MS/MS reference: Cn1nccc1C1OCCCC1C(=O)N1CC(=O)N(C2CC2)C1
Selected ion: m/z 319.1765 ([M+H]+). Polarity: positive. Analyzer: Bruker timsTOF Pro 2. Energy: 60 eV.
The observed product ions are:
strong (>30%): 95.0607 [C5H7N2+] 109.0398 [C5H5N2O+] 133.0767 [C8H9N2+]
medium (5-30%): 70.0654 [C4H8N+] 83.0607 [C4H7N2+] 93.0575 [C6H7N+] 94.0651 [C6H8N+] 106.0655 [C7H8N+] 107.0690 119.0608 [C7H7N2+] 121.0764 [C7H9N2+] 137.0712 [C7H9N2O+]
Ion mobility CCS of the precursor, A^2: 180.0
